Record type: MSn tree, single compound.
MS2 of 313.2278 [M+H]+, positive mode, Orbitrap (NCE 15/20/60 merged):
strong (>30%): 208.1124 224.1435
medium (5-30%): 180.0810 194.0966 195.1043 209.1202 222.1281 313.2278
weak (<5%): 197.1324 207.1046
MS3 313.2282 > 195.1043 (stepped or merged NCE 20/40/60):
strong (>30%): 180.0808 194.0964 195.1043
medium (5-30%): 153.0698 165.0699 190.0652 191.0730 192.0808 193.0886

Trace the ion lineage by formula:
C20H29N2O+ -(C6H16NO)-> C14H13N+
{"formula": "C20H28N2O", "smiles": "CCc1cccc(CC)c1C(OCCN(C)C)c1ccncc1"}
